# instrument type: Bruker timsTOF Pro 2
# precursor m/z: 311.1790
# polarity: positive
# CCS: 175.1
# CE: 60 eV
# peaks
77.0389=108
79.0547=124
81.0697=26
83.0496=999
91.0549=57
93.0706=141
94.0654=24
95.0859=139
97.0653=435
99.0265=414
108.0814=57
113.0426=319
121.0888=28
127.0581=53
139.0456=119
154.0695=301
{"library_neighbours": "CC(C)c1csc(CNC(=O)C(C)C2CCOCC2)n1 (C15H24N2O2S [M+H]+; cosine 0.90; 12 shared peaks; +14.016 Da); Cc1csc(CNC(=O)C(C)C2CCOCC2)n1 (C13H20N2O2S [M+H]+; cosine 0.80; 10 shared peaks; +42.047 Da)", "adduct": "[M+H]+", "formula": "C16H26N2O2S", "precursor_ion": "C16H27N2O2S+", "smiles": "CC(C(=O)NCc1nc(C(C)(C)C)cs1)C1CCOCC1"}
